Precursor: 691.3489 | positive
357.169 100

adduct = [2M+Na]+
formula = C17H23FN4O2
fragments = 357.169 C17H23FN4NaO2+
smiles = Cc1occc1C(=O)N(C)CC1CC(F)CN1Cc1ccnn1C
instrument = Bruker timsTOF Pro 2
collision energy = 20/40/60 eV combined
ccs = 249.1
